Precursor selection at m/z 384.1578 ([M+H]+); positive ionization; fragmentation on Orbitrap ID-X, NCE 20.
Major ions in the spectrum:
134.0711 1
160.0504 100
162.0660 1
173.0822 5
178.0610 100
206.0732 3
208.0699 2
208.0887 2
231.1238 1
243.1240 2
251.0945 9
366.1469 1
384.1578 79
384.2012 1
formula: C20H22ClN5O
smiles: Cc1ccc(Cl)cc1N1CCC(CNC(=O)c2c(C)nn3cccnc23)C1
